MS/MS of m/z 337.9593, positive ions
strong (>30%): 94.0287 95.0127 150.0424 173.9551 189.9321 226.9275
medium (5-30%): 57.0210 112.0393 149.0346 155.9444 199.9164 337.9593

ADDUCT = [M+H]+
FORMULA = C12H8BrN3O2S
GROUPS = thioether; pyridine; furan; aryl bromide
NAME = 5-bromo-2-({[5-(furan-2-yl)-1,2,4-oxadiazol-3-yl]methyl}sulfanyl)pyridine
SMILES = Brc1ccc(SCc2noc(-c3ccco3)n2)nc1
INSTRUMENT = Orbitrap ID-X
COLLISION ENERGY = stepped or merged NCE 20/30/60
